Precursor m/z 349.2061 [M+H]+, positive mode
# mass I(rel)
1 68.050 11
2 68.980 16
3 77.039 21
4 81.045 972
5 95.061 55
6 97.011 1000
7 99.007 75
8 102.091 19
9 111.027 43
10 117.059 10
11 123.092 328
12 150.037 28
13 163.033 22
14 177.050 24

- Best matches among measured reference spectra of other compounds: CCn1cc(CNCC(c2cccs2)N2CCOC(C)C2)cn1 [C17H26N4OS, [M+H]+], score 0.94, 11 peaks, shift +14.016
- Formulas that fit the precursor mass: C19H34Cl2O (+0.4 ppm), C18H28N4OS (+1.3 ppm), C15H29FN4O2S (-2.0 ppm), C12H28ClF3N6 (-8.0 ppm), C22H30ClF (-9.1 ppm); 31 CHNOPSFCl formulas within 10 ppm
- State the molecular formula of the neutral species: C18H28N4OS
- Known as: [2-(2-methylmorpholin-4-yl)-2-(thiophen-2-yl)ethyl][(1-propyl-1H-pyrazol-4-yl)methyl]amine
- Report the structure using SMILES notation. CCCn1cc(CNCC(c2cccs2)N2CCOC(C)C2)cn1
- Instrument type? Bruker timsTOF Pro 2
- Which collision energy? 60 eV
- CCS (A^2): 181.4
